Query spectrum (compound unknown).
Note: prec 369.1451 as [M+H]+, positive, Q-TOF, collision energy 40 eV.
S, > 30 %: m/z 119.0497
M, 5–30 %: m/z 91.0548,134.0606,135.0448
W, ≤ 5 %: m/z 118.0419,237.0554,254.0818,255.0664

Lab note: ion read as [M+H]+, so M = 369.1451 - 1.0073 = 368.1378 Da.
Of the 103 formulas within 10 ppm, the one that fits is C20H20N2O5 (+1.6 ppm, RDBE 12).
Fragment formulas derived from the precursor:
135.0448 C8H7O2+, loss of C12H14N2O3
134.0606 C8H8NO+, loss of C12H13NO4
119.0497 C8H7O+, loss of C12H14N2O4
91.0548 C7H7+, loss of C13H14N2O5; benzyl/tropylium
Fragments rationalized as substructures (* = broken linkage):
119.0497 *Cc1cccc(C(*)=O)c1
91.0548 *Cc1cccc(*)c1
Formula C20H20N2O5 - structure c1ccc(COc2ccccc2C(N)=O)cc1C(=O)N1CCCC1C(=O)O.
